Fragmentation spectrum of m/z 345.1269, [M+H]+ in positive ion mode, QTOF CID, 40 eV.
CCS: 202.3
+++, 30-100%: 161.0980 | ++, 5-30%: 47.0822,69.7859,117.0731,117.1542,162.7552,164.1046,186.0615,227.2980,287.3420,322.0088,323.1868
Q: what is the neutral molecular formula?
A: C18H20N2O3S
Q: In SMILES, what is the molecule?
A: COc1ccc(-c2csc(CNC(=O)C3CC(=O)N(C)C3)c2)cc1
Q: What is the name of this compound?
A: N-{[4-(4-methoxyphenyl)thiophen-2-yl]methyl}-1-methyl-5-oxopyrrolidine-3-carboxamide
